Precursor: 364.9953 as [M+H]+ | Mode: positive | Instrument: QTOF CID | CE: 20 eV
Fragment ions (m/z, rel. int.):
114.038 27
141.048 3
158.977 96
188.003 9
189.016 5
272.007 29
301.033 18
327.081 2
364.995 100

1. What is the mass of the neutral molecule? 363.9874
2. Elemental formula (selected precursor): C13H15Cl2N2O2S2+
3. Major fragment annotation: 189.016 C6H9N2OS2+; 158.977 C7H5Cl2+; 114.038 C5H8NS+
4. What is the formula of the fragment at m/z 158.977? C7H5Cl2+
5. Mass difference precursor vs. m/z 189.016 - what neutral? C7H6Cl2O
6. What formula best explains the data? C13H14Cl2N2O2S2
7. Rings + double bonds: 7
8. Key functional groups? sulfonamide, benzene ring, thiazole, aryl chloride
9. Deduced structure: Cc1cnc(CCNS(=O)(=O)Cc2c(Cl)cccc2Cl)s1
